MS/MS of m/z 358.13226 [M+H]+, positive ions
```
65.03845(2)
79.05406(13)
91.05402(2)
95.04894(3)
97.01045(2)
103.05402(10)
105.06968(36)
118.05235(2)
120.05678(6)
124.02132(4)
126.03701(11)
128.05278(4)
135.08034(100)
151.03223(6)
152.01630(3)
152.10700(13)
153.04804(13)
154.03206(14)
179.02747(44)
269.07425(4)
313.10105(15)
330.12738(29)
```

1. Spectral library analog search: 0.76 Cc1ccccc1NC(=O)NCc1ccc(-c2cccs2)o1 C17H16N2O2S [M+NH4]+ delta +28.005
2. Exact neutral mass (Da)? 357.1259
3. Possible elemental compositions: C14H23ClF3N3S (-1.0 ppm), C16H21ClFN3O3 (-1.6 ppm), C17H19N5O2S (-2.7 ppm), C13H21F2NO8 (+4.1 ppm), C15H18F3N5S (+4.2 ppm); 36 CHNOPSFCl formulas within 5 ppm
4. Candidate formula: C17H19N5O2S
5. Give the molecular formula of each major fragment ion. 154.03206 C7H8NOS+, 135.08034 C9H11O+, 105.06968 C8H9+
6. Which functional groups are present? amide; methoxy; benzene ring; thiophene
7. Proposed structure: COc1ccc(CCNC(=O)c2c(-n3cnnn3)sc(C)c2C)cc1
8. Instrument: Orbitrap ID-X
9. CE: merged NCE 15/20/60
